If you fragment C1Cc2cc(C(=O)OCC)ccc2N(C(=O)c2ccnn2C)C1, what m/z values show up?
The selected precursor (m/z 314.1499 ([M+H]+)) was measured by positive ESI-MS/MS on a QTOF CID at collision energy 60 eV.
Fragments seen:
Large [over 30%]: [109.0400 [C5H5N2O+]; 176.0350]
Medium [5 to 30%]: [117.0577 [C8H7N+]; 115.0547 [C9H7+]; 130.0656 [C9H8N+]; 132.0449 [C8H6NO+]; 132.0813 [C9H10N+]; 142.0656 [C10H8N+]; 77.0389 [C6H5+]; 116.0521; 104.0500; 148.0396]
CCS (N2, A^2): 180.7
